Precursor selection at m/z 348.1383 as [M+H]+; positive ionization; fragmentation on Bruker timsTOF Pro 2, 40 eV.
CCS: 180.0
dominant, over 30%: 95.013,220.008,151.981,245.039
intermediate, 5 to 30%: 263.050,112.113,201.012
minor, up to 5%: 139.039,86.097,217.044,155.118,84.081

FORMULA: C17H21N3O3S
SMILES: O=C(NCCN(CC)C1CC1)c1sccc1NC(=O)c1ccoc1
